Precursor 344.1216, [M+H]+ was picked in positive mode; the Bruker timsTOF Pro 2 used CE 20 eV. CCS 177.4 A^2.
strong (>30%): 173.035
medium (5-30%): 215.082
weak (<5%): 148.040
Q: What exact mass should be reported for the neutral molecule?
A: 343.1132
Q: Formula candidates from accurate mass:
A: C14H27Cl2NO2S (+1.1 ppm), C18H15F2N3O2 (+3.2 ppm), C12H25NO6S2 (+5.8 ppm), C21H14FN3O (+6.5 ppm), C17H23ClFNOS (-8.6 ppm); 71 CHNOPSFCl formulas within 10 ppm
Q: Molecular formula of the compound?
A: C18H15F2N3O2
Q: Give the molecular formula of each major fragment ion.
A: 215.082 C12H11N2O2+, 173.035 C9H5N2O2+
Q: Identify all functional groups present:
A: amide; benzene ring; aryl fluoride
Q: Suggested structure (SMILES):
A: CC(C)c1noc(-c2ccccc2C(=O)Nc2ccc(F)cc2F)n1
